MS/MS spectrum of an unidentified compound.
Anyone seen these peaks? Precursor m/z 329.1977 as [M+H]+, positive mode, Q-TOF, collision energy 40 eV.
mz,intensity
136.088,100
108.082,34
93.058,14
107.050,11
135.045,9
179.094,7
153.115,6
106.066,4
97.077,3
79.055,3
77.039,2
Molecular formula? C18H24N4O2
What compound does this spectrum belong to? N-(1-methyl-4,5,6,7-tetrahydro-1H-1,2,3-benzotriazol-6-yl)-2-[2-(propan-2-yloxy)phenyl]acetamide
Output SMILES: Cn1nnc2c1CC(NC(=O)Cc1ccccc1OC(C)C)CC2
